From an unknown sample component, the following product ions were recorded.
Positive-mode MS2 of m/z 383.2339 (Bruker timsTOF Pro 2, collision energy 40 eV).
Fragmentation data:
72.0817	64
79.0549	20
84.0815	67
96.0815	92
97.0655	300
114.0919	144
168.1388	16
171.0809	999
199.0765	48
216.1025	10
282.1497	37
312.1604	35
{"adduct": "[M+H]+", "precursor_ion": "C23H31N2O3+", "fragments": "282.1497 C18H20NO2+; 199.0765 C13H11O2+; 171.0809 C12H11O+; 114.0919 C6H12NO+; 97.0655 C6H9O+; 96.0815 C6H10N+; 84.0815 C5H10N+; 72.0817 C4H10N+", "formula": "C23H30N2O3", "groups": "amide, methoxy, tertiary amine, benzene ring, pyrrolidine", "smiles": "COc1ccc2cccc(CC(=O)NCC3(N4CCCC4)CCOCC3)c2c1"}
